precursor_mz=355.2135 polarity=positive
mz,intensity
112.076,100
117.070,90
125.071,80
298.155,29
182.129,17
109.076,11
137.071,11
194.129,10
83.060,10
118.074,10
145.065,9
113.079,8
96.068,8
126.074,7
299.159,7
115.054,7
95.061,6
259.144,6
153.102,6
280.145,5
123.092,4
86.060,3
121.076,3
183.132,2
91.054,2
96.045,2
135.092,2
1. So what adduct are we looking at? [M+H]+
2. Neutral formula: C20H26N4O2
3. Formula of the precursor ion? C20H27N4O2+
4. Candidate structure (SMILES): CN1CCOC(CNC(=O)C2(c3ccccc3)CC2)C1c1cncn1C
5. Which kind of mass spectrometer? Bruker timsTOF Pro 2
6. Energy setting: 40 eV
7. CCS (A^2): 186.4
